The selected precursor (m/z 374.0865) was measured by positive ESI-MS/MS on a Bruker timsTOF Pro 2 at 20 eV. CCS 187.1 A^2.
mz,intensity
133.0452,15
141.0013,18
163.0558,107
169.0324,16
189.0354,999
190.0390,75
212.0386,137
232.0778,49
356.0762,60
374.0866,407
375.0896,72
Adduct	[M+H]+
Neutral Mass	373.0784
Precursor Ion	C19H17FNO4S+
Fragments	356.0762 C19H15FNO3S+; 189.0354 C11H6FO2+; 163.0558 C10H8FO+
Neutral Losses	H2O (water) to 356.0762
Formula	C19H16FNO4S
Rdbe	12
Groups	amide; benzene ring; furan; aryl fluoride
Smiles	Fc1ccccc1-c1ccc(C(=O)NCCS(=O)(=O)c2ccccc2)o1
